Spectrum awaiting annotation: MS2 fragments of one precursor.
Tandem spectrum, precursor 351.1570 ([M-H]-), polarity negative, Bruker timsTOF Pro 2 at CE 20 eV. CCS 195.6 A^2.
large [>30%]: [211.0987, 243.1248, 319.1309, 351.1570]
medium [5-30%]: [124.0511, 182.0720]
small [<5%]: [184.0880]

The [M-H]- assignment implies a neutral mass of 351.1570 + 1.0073 = 352.1643 Da.
10 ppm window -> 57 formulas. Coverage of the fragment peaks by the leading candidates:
C10H24N8O4S +0.4 ppm, 100%
C18H20N6O2 -1.4 ppm, 100%
C15H29O7P -2.3 ppm, 100%
C17H24N2O6 +2.4 ppm, 100%
C15H21FN6O3 -4.7 ppm, 100%
C18H20N6O2 or C15H29O7P? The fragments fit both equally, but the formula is C18H20N6O2 (-1.4 ppm, RDBE 12).
The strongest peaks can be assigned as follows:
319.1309 C17H15N6O-, loss of methanol (CH4O)
243.1248 C13H15N4O-, loss of C5H4N2O
211.0987 C12H11N4-, loss of C6H8N2O2
182.0720 C11H8N3-, loss of C7H11N3O2
124.0511 C5H6N3O-, loss of C13H13N3O
Observed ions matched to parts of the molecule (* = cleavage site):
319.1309 *C1CC(c2nc(-c3cccnc3)c[nH]2)N(C(=O)Cn2cccn2)C1
243.1248 *N1CC(OC)CC1c1nc(-c2cccnc2)c[nH]1
211.0987 *C1CC(c2nc(-c3cccnc3)c[nH]2)N(*)C1
124.0511 *N(*)C(=O)Cn1cccn1
Here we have 1-[(2S,4R)-4-methoxy-2-[4-(pyridin-3-yl)-1H-imidazol-2-yl]pyrrolidin-1-yl]-2-(1H-pyrazol-1-yl)ethan-1-one, C18H20N6O2, whose SMILES is COC1CC(c2nc(-c3cccnc3)c[nH]2)N(C(=O)Cn2cccn2)C1.
